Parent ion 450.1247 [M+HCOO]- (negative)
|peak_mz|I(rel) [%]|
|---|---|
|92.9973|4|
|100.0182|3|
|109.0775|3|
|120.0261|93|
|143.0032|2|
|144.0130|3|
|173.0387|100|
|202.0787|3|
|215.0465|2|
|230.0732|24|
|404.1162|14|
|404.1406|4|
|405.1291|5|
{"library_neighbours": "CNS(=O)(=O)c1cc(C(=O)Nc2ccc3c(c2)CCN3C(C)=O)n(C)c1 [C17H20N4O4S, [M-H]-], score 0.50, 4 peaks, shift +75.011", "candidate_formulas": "C12H21FN9O2PS (+1.1 ppm), C18H20FN5O3S (-1.5 ppm), C13H24ClN9S2 (-4.8 ppm); 150 CHNOPSFCl formulas within 10 ppm", "formula": "C18H20FN5O3S", "precursor_ion": "C19H21FN5O5S-", "fragments": "404.1162 C18H19FN5O3S-, 202.0787 C11H9FN3-, 173.0387 C6H9N2O2S-, 120.0261 C7H3FN-, 100.0182 C7H2N-", "smiles": "CNS(=O)(=O)c1cc(C(=O)NC(c2cccc(F)c2)c2nccn2C)n(C)c1", "instrument": "Bruker timsTOF Pro 2", "collision_energy": "40 eV", "ccs": "203.3"}
